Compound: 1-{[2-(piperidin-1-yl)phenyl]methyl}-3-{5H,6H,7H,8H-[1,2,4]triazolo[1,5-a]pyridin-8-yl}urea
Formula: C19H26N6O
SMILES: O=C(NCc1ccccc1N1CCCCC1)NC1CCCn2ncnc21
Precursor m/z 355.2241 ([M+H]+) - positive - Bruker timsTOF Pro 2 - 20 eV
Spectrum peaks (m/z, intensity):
122.0715 = 2.3, 162.1281 = 15.4, 165.0774 = 18.7
174.1280 = 48.7, 191.1546 = 12.7, 194.1041 = 16.1
217.1337 = 33.5, 355.2246 = 100.0
